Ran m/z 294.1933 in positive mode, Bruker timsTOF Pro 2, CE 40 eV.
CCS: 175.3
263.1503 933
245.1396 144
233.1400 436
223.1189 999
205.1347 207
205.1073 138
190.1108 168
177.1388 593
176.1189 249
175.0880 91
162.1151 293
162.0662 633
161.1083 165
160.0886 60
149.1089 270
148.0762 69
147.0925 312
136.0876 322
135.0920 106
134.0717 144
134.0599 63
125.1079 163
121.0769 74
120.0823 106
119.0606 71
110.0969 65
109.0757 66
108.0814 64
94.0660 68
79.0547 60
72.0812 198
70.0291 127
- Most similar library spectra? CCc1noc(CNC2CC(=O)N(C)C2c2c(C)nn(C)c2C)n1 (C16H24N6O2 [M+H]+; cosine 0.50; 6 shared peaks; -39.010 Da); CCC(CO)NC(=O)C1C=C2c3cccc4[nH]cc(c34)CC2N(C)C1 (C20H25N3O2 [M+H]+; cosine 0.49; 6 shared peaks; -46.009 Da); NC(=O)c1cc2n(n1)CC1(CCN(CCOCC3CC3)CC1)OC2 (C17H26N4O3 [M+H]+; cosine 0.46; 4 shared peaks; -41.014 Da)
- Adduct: [M+H]+
- what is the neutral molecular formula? C14H23N5O2
- Note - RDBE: 6
- Can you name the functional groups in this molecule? amide; alcohol; tertiary amine; piperazine
- What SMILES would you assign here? CC1CN(c2ccc(C(=O)NCCO)nn2)CC(C)N1C
- Best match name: N-(2-hydroxyethyl)-6-[(3R,5S)-3,4,5-trimethylpiperazin-1-yl]pyridazine-3-carboxamide
